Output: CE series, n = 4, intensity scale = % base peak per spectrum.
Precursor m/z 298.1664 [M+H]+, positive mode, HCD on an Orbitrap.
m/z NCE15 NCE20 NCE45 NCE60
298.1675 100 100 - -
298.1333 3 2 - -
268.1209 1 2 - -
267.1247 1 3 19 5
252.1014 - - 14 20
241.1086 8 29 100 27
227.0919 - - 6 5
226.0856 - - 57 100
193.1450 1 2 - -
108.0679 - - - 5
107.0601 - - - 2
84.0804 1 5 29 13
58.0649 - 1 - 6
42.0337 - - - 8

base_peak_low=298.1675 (C16H20N5O+); base_peak_high=226.0856 (C12H10N4O+)
fragments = 267.1247 C15H15N4O+; 252.1014 C14H12N4O+; 241.1086 C13H13N4O+; 226.0856 C12H10N4O+; 84.0804 C5H10N+
formula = C16H19N5O
name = Pipofezine
smiles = N1(C)c2ccccc2Oc2nnc(N3CCN(C)CC3)cc21
